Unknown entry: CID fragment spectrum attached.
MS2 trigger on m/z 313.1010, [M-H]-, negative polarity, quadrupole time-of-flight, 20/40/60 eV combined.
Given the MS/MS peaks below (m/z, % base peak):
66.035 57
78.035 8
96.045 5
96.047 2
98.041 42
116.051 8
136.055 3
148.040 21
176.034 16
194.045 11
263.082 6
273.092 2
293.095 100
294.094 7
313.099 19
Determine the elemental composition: C14H16F2N2O4
Chemical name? N-[(1,3-dioxaindan-5-yl)methyl]-4,4-difluoro-2-(hydroxymethyl)pyrrolidine-1-carboxamide
In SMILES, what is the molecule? O=C(NCc1ccc2c(c1)OCO2)N1CC(F)(F)CC1CO
